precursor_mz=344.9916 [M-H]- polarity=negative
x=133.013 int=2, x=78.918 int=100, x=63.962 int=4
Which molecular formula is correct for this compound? C12H15BrN2O3S
Structure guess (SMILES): Cc1nc(NC(=O)CC2CCS(=O)(=O)C2)ccc1Br
Instrument: Bruker timsTOF Pro 2
CE: 60 eV
Collision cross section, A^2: 184.1
